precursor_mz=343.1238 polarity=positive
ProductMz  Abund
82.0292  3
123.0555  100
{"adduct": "[M+H]+", "formula": "C17H18N4O2S", "fragments": "123.0555 C6H7N2O+", "smiles": "COc1ccc(C)cc1-c1csc(NC(=O)c2cnn(C)c2C)n1", "name": "N-[4-(2-methoxy-5-methylphenyl)-1,3-thiazol-2-yl]-1,5-dimethyl-1H-pyrazole-4-carboxamide", "instrument": "Bruker timsTOF Pro 2", "collision_energy": "60 eV"}
